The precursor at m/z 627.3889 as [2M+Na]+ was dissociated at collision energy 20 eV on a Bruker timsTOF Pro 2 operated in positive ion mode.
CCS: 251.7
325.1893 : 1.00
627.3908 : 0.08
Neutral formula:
C18H26N2O2
Exercise: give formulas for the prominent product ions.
325.1893 C18H26N2NaO2+
RDBE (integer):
7
